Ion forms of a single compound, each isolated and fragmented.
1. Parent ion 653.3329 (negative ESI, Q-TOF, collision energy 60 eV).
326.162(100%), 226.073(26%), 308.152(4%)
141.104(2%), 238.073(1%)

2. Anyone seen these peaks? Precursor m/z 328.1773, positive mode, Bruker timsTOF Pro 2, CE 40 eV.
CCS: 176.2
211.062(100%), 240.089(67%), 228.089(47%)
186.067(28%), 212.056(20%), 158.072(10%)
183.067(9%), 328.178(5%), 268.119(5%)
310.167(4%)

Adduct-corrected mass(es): 327.1701 from 653.3329 as [2M-H]-, 327.1700 from 328.1773 as [M+H]+.
1. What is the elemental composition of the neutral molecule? C17H21N5O2
2. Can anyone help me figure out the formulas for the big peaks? from the [2M-H]- precursor, 326.162 C17H20N5O2-; 308.152 C17H18N5O-; 226.073 C11H8N5O-
3. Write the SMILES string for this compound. CC(C)C(CO)CNc1nc2c(cnn2-c2ccccc2)c(=O)[nH]1
